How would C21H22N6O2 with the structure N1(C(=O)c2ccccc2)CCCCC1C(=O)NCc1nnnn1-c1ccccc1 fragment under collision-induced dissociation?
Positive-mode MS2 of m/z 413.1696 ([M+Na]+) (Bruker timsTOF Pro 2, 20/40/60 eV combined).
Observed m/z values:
strong (>30%): 267.109 [C14H16N2NaO2+] 413.169 [C21H22N6NaO2+]
medium (5-30%): 105.033 [C7H5O+] 238.084 [C13H13NNaO2+] 367.152 385.164
weak (<5%): 210.088 [C12H13NNaO+] 294.120
Ion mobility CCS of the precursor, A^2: 200.6
